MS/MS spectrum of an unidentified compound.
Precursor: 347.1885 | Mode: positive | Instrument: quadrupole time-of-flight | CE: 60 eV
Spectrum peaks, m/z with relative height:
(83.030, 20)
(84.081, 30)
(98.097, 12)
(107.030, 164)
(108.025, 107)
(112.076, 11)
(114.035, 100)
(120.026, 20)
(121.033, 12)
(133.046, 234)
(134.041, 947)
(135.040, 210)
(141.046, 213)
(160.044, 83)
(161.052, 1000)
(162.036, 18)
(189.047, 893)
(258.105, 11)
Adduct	[M+H]+
Formula	C18H23FN4O2
Smiles	CC(C)(O)CN1CCN(C(=O)c2ccc(-n3cccn3)c(F)c2)CC1
